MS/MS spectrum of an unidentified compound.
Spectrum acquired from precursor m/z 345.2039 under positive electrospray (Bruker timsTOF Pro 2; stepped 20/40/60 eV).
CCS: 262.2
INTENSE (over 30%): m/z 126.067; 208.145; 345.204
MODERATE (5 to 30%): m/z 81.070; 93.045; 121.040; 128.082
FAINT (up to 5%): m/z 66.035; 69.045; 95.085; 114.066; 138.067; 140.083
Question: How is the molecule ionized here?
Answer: [M+H]+
Question: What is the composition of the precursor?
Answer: C17H25N6O2+
Question: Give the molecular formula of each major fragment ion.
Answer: 208.145 C11H18N3O+; 128.082 C5H10N3O+; 126.067 C5H8N3O+; 121.040 C6H5N2O+; 93.045 C5H5N2+; 81.070 C6H9+; 66.035 C4H4N+
Question: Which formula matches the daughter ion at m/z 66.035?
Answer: C4H4N+
Question: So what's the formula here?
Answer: C17H24N6O2
Question: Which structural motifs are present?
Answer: amide; pyrimidine
Question: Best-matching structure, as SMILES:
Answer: Cc1ncncc1C(=O)NC1CCCCC1Cc1nn(C)c(=O)n1C
